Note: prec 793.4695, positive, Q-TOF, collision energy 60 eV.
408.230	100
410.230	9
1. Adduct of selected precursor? [2M+Na]+
2. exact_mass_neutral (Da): 385.2399
3. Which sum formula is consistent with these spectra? C19H35N3O3S
